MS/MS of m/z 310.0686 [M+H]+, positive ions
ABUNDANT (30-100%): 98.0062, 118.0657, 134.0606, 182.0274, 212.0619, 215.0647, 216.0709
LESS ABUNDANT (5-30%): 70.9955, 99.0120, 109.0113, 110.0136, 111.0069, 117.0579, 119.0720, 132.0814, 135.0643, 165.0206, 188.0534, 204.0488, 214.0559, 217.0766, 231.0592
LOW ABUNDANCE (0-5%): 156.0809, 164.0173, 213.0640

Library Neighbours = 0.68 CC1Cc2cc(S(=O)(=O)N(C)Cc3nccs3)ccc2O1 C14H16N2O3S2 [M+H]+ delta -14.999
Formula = C13H15N3O2S2
Fragments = 215.0647 C12H11N2S+; 118.0657 C8H8N+; 98.0062 C4H4NS+
Smiles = c1c(S(=O)(=O)NC)ccc2c1CCN2Cc1cscn1
Instrument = Bruker timsTOF Pro 2
Collision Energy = 40 eV
Ccs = 172.6
